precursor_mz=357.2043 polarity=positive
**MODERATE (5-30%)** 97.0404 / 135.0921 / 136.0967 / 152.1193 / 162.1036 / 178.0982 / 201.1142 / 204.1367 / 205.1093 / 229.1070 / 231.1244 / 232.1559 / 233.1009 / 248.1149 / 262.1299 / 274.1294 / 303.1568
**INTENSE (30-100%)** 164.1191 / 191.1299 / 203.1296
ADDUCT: [M+H]+
CANDIDATE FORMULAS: C13H27F3N6S (+0.1 ppm), C17H28F4O3 (-1.2 ppm), C18H24N6O2 (+2.7 ppm), C13H25ClN10 (+5.1 ppm); 47 CHNOPSFCl formulas within 10 ppm
FORMULA: C18H24N6O2
PRECURSOR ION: C18H25N6O2+
SMILES: CC=CCn1c(=O)c2c(nc(-n3nc(CC)cc3CC)n2C)n(C)c1=O
INSTRUMENT: Bruker timsTOF Pro 2
COLLISION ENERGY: 40 eV
CCS: 194.7
